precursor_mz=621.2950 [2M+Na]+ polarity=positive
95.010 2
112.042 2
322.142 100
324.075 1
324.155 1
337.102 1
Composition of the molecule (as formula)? C18H21NO3
Formula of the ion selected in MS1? C36H42N2NaO6+
Formula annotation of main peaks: 322.142 C18H21NNaO3+
Give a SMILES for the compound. COc1ccccc1C1(CNC(=O)c2ccco2)CCCC1
Instrument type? Bruker timsTOF Pro 2
Which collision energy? 60 eV
CCS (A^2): 246.1
